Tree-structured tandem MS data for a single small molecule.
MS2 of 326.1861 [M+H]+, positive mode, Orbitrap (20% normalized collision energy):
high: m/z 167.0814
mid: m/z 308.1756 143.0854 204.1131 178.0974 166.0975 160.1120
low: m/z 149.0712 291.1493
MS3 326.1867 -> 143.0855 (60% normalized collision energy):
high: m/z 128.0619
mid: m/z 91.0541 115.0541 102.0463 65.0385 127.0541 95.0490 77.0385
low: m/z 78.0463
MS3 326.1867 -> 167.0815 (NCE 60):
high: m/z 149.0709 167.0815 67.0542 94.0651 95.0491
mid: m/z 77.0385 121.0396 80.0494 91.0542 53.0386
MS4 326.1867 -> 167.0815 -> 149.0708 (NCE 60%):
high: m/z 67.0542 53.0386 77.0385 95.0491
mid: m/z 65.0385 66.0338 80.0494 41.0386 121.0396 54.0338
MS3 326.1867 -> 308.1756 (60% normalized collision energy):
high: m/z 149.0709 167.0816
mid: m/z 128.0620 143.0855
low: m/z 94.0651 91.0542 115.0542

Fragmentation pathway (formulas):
C19H24N3O2+ -(C8H13N3O2)-> C11H11+
C19H24N3O2+ -(H2O)-> C19H22N3O+
1. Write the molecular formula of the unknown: C19H23N3O2
2. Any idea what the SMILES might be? C1CCc2[nH]nc(C(=O)NCC3(C(O)c4ccccc4)CC3)c2C1
